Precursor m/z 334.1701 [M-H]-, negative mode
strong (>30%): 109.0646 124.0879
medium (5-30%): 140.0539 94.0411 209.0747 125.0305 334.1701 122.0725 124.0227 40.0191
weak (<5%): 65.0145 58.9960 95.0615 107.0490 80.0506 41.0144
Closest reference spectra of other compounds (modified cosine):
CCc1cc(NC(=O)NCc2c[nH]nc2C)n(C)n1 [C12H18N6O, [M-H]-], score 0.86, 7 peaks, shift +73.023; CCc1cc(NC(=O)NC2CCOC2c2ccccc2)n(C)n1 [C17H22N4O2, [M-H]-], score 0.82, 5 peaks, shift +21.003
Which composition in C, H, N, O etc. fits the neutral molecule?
C16H25N5OS
MS2 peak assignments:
209.0747 C10H13N2OS-; 140.0539 C7H10NS-; 125.0305 C6H7NS-; 124.0879 C6H10N3-; 124.0227 C6H6NS-; 122.0725 C6H8N3-; 109.0646 C5H7N3-; 94.0411 C4H4N3-
Groups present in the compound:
urea; pyrazole; thiazole
Resolved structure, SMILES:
CCc1cc(NC(=O)NC(C)c2nc(C(C)(C)C)cs2)n(C)n1
Instrument:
Orbitrap ID-X, MSn scans merged into one pseudo-MS2
CE:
NCE 20/30/40/60 merged
